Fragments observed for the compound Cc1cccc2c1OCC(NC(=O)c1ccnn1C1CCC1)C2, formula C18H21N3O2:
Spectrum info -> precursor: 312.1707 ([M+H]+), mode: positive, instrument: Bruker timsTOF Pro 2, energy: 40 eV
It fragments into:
strong, 30-100%: [95.024 [C4H3N2O+]; 119.086 [C9H11+]; 147.081 [C10H11O+]]
medium, 5-30%: [91.055 [C7H7+]; 117.070 [C9H9+]; 121.065 [C8H9O+]; 129.070 [C10H9+]; 131.086 [C10H11+]; 132.057 [C7H6N3+]; 145.065 [C10H9O+]; 159.081 [C11H11O+]; 258.124 [C14H16N3O2+]]
Collision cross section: 180.0
